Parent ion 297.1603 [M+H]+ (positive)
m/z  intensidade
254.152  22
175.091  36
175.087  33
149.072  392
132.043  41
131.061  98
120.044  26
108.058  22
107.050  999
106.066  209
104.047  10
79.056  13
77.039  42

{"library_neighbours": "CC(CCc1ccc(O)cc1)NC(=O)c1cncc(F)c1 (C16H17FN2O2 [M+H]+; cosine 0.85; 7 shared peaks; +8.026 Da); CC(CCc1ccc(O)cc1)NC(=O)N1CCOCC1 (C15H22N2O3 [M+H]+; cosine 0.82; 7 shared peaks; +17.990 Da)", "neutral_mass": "296.1525", "candidate_formulas": "C18H20N2O2 (+1.8 ppm), C8H18F2N8O2 (+3.2 ppm), C8H21FN8OS (-4.3 ppm); 24 CHNOPSFCl formulas within 10 ppm", "formula": "C18H20N2O2", "rdbe": "10", "smiles": "CC(CCc1ccc(O)cc1)Nc1ccc2c(c1)C(=O)NC2", "instrument": "Bruker timsTOF Pro 2", "collision_energy": "40 eV", "ccs": "165.8"}
